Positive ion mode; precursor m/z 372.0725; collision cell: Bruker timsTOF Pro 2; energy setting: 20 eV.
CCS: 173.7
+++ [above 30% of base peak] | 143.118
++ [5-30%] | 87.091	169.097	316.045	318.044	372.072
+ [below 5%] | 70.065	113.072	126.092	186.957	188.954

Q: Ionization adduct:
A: [M+H]+
Q: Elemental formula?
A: C15H19BrFN3O2
Q: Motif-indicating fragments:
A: 70.065 = pyrrolinium (proline/pyrrolidine immonium)
Q: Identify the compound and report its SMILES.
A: c1(Br)ccc(CNC(=O)NC2CCN(C(=O)CC)C2)cc1F
